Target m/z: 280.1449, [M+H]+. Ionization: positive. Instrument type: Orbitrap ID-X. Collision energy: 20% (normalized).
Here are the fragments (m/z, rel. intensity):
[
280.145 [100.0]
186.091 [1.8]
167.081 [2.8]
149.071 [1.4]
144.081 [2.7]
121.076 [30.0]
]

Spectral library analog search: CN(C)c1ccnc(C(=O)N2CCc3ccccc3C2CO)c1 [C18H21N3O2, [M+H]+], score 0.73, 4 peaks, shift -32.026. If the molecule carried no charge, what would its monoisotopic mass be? 279.1372. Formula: C17H17N3O. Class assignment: N-alkylindoles. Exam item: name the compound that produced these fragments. Ramosetron. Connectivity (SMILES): Cn1cc(C(=O)C2CCc3nc[nH]c3C2)c2ccccc21.
